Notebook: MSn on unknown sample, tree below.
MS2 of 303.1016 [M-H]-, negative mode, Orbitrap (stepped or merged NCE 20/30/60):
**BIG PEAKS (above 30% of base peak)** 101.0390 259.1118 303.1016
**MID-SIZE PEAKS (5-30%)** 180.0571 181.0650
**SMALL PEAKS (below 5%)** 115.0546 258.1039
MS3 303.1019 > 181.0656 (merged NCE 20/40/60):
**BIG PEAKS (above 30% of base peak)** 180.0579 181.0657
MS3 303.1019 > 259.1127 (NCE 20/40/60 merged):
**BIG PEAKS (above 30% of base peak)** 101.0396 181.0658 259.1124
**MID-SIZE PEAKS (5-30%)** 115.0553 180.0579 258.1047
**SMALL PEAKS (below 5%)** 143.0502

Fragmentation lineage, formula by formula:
C20H15O3- -(C7H6O2)-> C13H9O-
C20H15O3- -(CO2)-> C19H15O-
{"formula": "C20H16O3", "smiles": "O=c1oc2c(c(O)c1Cc1ccccc1)-c1ccccc1CC2"}
